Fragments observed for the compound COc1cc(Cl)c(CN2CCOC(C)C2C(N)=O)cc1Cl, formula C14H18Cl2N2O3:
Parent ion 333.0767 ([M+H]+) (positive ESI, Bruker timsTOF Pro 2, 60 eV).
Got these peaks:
m/z=74.017, ab=15.4; m/z=75.024, ab=47.9
m/z=84.985, ab=4.2; m/z=89.039, ab=2.9
m/z=99.000, ab=2.0; m/z=111.000, ab=100.0, ann=C6H4Cl+
m/z=125.016, ab=7.2, ann=C7H6Cl+; m/z=138.996, ab=44.1, ann=C7H4ClO+
m/z=145.969, ab=8.6, ann=C6H4Cl2+; m/z=158.977, ab=4.6, ann=C7H5Cl2+
m/z=173.964, ab=2.9, ann=C7H4Cl2O+; m/z=188.987, ab=92.9, ann=C8H7Cl2O+
CCS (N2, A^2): 172.8
